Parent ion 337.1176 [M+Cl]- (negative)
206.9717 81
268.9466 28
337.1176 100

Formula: C14H18N6O2
Instrument: Orbitrap ID-X
Collision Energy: stepped or merged NCE 15/20/60
